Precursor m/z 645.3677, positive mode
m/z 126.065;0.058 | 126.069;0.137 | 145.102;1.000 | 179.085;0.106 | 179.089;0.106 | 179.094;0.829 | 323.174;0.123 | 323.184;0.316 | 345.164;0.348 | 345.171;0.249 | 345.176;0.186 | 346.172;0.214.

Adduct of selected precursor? [2M+H]+. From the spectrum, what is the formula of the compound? C19H22N4O. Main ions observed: 323.184 C19H23N4O+; 179.094 C8H11N4O+; 145.102 C11H13+. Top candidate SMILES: Cc1c(C(=O)NC2c3ccccc3CCC2C)cnn1CCC#N. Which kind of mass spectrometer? Bruker timsTOF Pro 2. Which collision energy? 40 eV. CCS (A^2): 250.5.
